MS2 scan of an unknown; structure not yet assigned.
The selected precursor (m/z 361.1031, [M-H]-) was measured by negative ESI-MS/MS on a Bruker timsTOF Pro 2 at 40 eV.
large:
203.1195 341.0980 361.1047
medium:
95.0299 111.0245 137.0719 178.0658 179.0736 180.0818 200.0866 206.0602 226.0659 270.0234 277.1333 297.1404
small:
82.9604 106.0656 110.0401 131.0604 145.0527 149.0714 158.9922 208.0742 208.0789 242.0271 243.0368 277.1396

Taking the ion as [M-H]-, the neutral mass is 361.1031 + 1.0073 = 362.1104 Da.
Even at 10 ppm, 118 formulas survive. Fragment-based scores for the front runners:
C18H19FN2O3S +0.9 ppm, 97%
C11H19FN8OS2 -1.0 ppm, 94%
C11H25ClFN4O2PS -1.3 ppm, 85%
C10H15FN8O6 +1.4 ppm, 90%
With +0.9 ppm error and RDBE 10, C18H19FN2O3S fits the fragments better than the alternatives.
Which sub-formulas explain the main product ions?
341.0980 C18H17N2O3S-, loss of hydrogen fluoride (FH)
270.0234 C14H8NO3S-, loss of C4H10FN
203.1195 C12H15N2O-, loss of C6H3FO2S
131.0604 C8H7N2-, loss of C10H11FO3S
95.0299 C6H4F-, loss of C12H14N2O3S
Fragment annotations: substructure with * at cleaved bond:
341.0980 *c1ccccc1S(=O)(=O)Nc1cccc(C)c1C(=O)N1CCCC1
270.0234 *C(=O)c1c(C)cccc1NS(=O)(=O)c1ccccc1*
203.1195 *Nc1cccc(C)c1C(=O)N1CCCC1
95.0299 *c1ccccc1F
Record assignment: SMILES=C1CCCN1C(=O)c1c(C)cccc1NS(=O)(=O)c1ccccc1F; formula=C18H19FN2O3S
